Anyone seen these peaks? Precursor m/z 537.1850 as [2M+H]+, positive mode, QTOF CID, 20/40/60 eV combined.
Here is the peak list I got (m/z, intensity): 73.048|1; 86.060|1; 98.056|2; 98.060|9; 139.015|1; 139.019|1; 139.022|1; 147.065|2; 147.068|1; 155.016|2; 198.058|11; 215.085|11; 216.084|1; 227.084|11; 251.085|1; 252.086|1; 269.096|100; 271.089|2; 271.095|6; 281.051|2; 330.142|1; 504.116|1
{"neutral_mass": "268.0882", "precursor_ion": "C24H33N4O6S2+", "fragments": "269.096 C12H17N2O3S+, 227.084 C10H15N2O2S+, 215.085 C9H15N2O2S+, 198.058 C9H12NO2S+, 98.060 C5H8NO+", "formula": "C12H16N2O3S", "smiles": "Cc1ccc(S(=O)(=O)N2CCNC(=O)CC2)cc1", "name": "1-(4-methylbenzenesulfonyl)-1,4-diazepan-5-one"}
